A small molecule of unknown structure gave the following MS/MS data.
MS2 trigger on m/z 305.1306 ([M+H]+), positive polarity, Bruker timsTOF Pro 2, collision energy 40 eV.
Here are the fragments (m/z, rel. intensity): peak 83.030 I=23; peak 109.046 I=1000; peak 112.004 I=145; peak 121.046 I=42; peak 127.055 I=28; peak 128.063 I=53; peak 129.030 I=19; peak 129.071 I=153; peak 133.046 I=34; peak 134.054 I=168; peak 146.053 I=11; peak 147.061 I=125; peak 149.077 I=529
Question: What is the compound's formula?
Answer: C16H17FN2O3
Question: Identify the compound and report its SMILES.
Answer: CCOc1nc(C(=O)NC2CC(c3cccc(F)c3)C2)co1
Question: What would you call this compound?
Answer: 2-ethoxy-N-[(1r,3r)-3-(3-fluorophenyl)cyclobutyl]-1,3-oxazole-4-carboxamide
